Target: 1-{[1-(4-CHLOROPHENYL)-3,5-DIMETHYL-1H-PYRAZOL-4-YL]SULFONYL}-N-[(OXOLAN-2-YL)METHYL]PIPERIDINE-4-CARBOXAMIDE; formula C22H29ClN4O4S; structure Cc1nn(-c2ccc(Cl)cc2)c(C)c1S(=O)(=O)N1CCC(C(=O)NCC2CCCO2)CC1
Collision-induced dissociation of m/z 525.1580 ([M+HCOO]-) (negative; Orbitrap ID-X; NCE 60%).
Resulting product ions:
# M/Z	I(rel)	Ion
44.9978	100
205.0535	9	C11H10ClN2-
269.0156	3	C11H10ClN2O2S-
284.0267	19	C11H11ClN3O2S-
